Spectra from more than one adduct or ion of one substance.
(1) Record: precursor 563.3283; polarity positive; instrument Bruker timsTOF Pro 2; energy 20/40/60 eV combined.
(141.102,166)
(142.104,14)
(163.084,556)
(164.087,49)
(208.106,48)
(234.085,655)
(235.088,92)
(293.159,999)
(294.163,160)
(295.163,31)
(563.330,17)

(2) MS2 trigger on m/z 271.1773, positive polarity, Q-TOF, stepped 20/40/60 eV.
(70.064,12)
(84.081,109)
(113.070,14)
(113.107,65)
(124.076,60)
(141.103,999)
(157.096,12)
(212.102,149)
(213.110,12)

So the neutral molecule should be 270.1695 from 563.3283 as [2M+Na]+; 270.1700 from 271.1773 as [M+H]+.
1. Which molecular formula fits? C12H22N4O3
2. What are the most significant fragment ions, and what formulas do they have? from the [2M+Na]+ precursor, 293.159 C12H22N4NaO3+; 234.085 C9H13N3NaO3+; 208.106 C8H15N3NaO2+; 163.084 C7H12N2NaO+; 141.102 C7H13N2O+
3. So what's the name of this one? 1-{2-[methyl(2-oxopyrrolidin-3-yl)amino]propanoyl}-3-(propan-2-yl)urea
4. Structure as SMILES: CC(C)NC(=O)NC(=O)C(C)N(C)C1CCNC1=O
